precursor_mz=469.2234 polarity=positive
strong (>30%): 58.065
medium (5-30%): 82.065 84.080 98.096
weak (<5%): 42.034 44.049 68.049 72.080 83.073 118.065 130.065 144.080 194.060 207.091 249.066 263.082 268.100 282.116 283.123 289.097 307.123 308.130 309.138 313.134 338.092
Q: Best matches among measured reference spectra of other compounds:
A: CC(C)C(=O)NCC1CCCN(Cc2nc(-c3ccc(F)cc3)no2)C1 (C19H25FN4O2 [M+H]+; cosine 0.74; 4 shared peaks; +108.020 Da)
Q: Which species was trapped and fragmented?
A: [M+H]+
Q: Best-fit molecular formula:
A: C28H28N4O3
Q: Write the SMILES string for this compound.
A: CN(C)CC1CCn2cc(c3ccccc32)C2=C(C(=O)NC2=O)c2cn(c3ccccc23)CCO1
Q: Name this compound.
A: Ruboxistaurin
Q: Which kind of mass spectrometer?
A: Orbitrap ID-X
Q: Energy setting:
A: NCE 60
